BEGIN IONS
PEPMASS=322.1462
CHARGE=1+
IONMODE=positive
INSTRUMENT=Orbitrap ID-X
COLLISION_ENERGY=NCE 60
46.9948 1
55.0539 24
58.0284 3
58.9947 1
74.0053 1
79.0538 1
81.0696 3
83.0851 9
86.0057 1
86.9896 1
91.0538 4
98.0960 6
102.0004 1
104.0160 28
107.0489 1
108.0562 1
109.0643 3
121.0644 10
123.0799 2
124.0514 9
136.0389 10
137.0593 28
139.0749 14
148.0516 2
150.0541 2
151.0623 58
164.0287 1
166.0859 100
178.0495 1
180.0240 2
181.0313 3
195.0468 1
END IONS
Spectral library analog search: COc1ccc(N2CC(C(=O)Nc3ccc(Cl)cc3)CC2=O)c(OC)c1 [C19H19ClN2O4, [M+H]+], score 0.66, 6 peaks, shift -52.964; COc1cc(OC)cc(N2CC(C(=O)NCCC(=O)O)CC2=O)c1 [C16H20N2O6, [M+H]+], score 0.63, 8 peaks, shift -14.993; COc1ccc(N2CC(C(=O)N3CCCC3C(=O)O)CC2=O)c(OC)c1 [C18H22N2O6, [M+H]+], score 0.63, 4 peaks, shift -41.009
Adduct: [M+H]+
What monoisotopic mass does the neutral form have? 321.1399
Neutral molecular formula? C17H23NO3S
What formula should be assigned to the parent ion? C17H24NO3S+
Interpreted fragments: 166.0859 C9H12NO2+; 139.0749 C8H11O2+; 137.0593 C8H9O2+; 104.0160 C3H6NOS+; 55.0539 C4H7+
Double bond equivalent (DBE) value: 7
Moieties: lactam, methoxy, thioether, benzene ring
Structure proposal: S1CC(=O)N(C2CCCCC2)C1c1cc(OC)ccc1OC
